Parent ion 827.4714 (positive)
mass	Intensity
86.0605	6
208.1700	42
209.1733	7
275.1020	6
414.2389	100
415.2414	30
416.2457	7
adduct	[2M+H]+
formula	C23H31N3O4
fragments	414.2389 C23H32N3O4+, 275.1020 C14H15N2O4+, 208.1700 C13H22NO+
groups	amide; methoxy; benzene ring; pyrimidine
smiles	COc1cc2ncn(CCCC(=O)NC(C)C3CC4CCC3C4)c(=O)c2cc1OC
instrument	Bruker timsTOF Pro 2
collision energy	20/40/60 eV combined
ccs	284.2
